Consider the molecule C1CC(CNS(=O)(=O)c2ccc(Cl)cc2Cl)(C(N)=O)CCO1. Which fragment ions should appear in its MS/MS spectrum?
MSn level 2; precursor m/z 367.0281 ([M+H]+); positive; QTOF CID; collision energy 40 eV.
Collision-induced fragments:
Low abundance [≤ 5 %]	113.084; 192.928; 94.065
Less abundant [5–30 %]	160.956; 82.066; 291.997; 144.962; 172.968; 83.074; 84.082
Abundant [> 30 %]	208.923; 97.065
Ion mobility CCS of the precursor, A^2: 178.4
